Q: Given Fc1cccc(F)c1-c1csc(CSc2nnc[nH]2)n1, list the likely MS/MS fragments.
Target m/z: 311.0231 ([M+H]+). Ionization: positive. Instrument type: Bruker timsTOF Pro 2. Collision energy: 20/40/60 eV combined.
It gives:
M/Z,Relative intensity,Ion
311.0238,37,C12H9F2N4S2+
241.9908,12,C10H6F2NS2+
210.0188,57,C10H6F2NS+
198.0195,2,C9H6F2NS+
170.0002,100,
149.9943,4,
127.0360,7,
126.0283,3,
